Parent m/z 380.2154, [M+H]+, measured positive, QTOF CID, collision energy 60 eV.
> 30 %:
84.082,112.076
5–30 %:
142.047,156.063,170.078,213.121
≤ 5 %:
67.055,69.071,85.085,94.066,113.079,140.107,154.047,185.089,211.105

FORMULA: C20H27F2N3O2
SMILES: CCC(=O)N1CCCC(C(=O)N2CCCN(c3ccc(F)c(F)c3)CC2)C1
